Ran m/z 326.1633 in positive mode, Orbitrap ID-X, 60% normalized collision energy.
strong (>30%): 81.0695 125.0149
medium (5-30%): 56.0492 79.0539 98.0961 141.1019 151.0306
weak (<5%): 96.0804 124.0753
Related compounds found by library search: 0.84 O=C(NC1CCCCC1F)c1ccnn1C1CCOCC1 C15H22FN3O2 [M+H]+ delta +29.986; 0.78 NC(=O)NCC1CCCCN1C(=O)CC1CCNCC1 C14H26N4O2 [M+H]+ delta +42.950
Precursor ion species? [M+H]+
Formulas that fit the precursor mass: C16H24ClN3O2 (+1.0 ppm), C12H22F3N5S (+3.8 ppm), C14H28FNO2S2 (+4.5 ppm), C15H29Cl2NO2 (-4.6 ppm); 15 CHNOPSFCl formulas within 5 ppm
Top-ranked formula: C16H24ClN3O2
Informative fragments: 125.0149 = chlorobenzyl
Best-matching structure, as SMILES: NC1CCCC1CNC(=O)NCC(CO)c1ccc(Cl)cc1
